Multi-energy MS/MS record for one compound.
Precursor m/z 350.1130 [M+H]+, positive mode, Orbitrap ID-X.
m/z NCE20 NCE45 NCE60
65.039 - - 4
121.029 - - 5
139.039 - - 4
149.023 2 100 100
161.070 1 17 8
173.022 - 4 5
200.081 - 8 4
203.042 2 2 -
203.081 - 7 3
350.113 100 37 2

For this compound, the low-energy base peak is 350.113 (C19H16N3O4+) and the high-energy base peak is 149.023 (C8H5O3+).
1. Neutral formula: C19H15N3O4
2. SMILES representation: Cn1nc(-c2ccc(NC(=O)c3ccc4c(c3)OCO4)cc2)ccc1=O
